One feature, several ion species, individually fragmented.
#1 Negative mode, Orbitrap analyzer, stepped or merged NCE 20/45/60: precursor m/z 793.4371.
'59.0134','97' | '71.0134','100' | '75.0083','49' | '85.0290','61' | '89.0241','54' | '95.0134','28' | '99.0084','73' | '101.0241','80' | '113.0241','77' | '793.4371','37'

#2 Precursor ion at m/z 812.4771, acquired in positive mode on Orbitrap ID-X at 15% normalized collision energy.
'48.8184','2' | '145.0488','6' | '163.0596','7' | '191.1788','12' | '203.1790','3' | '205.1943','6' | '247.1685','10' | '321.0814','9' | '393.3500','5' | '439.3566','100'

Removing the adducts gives 794.4444 from 793.4371 as [M-H]-; 794.4433 from 812.4771 as [M+NH4]+.
formula	C42H66O14
fragments	from the [M+NH4]+ precursor, 439.3566 C30H47O2+, 321.0814 C12H17O10+, 247.1685 C16H23O2+, 191.1788 C14H23+, 163.0596 C6H11O5+
class	Prenol lipids
smiles	CC1(C)CCC2(C(=O)O)CCC3(C)C(=CCC4C5(C)CCC(OC6OC(C(=O)O)C(O)C(O)C6OC6OC(CO)C(O)C(O)C6O)C(C)(C)C5CCC43C)C2C1
name	Zingibroside R1
